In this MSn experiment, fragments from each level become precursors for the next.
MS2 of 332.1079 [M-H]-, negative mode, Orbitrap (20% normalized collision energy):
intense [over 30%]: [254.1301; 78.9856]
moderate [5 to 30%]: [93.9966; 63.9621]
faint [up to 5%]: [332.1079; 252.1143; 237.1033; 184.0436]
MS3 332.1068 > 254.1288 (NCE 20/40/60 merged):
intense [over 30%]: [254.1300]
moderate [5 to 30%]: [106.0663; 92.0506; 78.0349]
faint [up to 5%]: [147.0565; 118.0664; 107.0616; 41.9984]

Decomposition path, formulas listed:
C16H18N3O3S- -(CH2O2S)-> C15H16N3O-
Neutral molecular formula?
C16H19N3O3S
Elucidated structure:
Cc1ccc(N(CC(=O)NCc2ccncc2)S(C)(=O)=O)cc1
Q: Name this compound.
2-[4-methyl(methylsulfonyl)anilino]-N-(4-pyridinylmethyl)acetamide
